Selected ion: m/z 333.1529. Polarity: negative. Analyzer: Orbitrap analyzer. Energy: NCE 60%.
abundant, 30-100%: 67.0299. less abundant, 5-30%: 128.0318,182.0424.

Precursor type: [M-H]-. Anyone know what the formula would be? C17H20F2N4O. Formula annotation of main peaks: 182.0424 C9H6F2NO-, 128.0318 C6H4F2N-, 67.0299 C3H3N2-. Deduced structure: c1c(NC(=O)C(C)N2CCCC(n3cccn3)C2)ccc(F)c1F.
